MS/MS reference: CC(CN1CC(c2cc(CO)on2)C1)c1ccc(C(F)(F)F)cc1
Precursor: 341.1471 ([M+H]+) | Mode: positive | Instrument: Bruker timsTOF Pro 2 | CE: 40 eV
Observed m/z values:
mz,intensity,formula
109.046,25,
126.056,106,C6H8NO2+
159.043,999,
187.074,51,C10H10F3+
341.148,23,C17H20F3N2O2+
Collision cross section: 184.7
